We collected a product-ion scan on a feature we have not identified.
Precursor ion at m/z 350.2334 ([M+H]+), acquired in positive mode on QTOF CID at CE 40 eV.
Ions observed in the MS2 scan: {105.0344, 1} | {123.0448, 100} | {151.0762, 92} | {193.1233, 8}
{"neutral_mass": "349.2253", "precursor_ion": "C20H32NO4+", "fragments": "193.1233 C12H17O2+; 151.0762 C9H11O2+; 123.0448 C7H7O2+", "formula": "C20H31NO4", "rdbe": "6", "groups": "tertiary amine; benzene ring; morpholine", "smiles": "C1COC2(CCOCC2)CN1Cc1ccc(OCCC)c(OCC)c1"}
